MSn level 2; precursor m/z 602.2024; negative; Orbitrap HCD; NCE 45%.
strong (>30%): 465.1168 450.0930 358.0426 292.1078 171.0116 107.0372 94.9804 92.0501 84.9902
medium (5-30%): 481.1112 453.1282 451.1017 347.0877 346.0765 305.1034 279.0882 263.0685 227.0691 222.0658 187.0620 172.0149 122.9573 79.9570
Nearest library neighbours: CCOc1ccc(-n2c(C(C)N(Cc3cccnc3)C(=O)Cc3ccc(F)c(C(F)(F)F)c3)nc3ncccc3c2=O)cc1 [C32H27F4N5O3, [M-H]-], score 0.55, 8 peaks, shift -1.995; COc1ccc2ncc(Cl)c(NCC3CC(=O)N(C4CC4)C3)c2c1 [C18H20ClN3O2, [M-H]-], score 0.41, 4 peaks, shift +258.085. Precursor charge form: [M-H]-. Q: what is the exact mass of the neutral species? 603.2093. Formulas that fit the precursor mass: C32H28F3N5O4 (+0.6 ppm), C19H42Cl2F2N7O4PS (-0.8 ppm), C25H43ClFNO8S2 (-1.0 ppm), C19H39Cl2F3N7O5P (+2.9 ppm), C21H30F5N7O8 (+3.4 ppm); 323 CHNOPSFCl formulas within 5 ppm. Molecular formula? C32H28F3N5O4. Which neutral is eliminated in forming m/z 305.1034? C15H14F3NO2. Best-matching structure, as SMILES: CC(c1nc2ncccc2c(=O)n1-c1ccc(OCC)cc1)N(Cc1cccnc1)C(=O)Cc1ccc(OC(F)(F)F)cc1.
